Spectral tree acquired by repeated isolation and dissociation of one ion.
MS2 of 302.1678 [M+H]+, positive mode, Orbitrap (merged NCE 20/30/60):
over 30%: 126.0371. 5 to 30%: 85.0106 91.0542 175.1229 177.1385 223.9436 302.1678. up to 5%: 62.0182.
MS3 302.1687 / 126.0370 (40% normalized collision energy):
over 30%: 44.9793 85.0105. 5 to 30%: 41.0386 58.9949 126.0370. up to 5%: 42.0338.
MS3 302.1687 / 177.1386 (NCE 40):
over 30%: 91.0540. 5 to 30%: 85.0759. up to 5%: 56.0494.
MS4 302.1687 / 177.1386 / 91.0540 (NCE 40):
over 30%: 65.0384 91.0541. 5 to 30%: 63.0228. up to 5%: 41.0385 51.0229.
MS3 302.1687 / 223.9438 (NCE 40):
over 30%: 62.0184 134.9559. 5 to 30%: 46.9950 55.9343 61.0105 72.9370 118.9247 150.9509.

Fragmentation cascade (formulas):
C17H24N3S+, minus C11H16N2 gives C6H8NS+
C17H24N3S+, minus C6H7NS gives C11H17N2+, minus C4H10N2 gives C7H7+
Formula	C17H23N3S
Smiles	N1(Cc2ccccc2)CCN(Cc2sc(C)nc2C)CC1
